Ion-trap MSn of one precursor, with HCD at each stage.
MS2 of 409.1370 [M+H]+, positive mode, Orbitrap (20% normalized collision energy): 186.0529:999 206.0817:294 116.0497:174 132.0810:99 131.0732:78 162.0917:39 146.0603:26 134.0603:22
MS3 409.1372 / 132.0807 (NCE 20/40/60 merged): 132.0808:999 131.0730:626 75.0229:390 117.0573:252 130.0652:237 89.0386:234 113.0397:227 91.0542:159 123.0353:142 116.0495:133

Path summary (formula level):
C20H20F3N2O4+, minus C11H10F3NO4 gives C9H10N+
Neutral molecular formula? C20H19F3N2O4. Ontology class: Trifluoromethylbenzenes. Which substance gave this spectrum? Trifloxystrobin. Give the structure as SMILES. O(C)N=C(C(=O)OC)c1ccccc1CON=C(C)c1cccc(C(F)(F)F)c1.
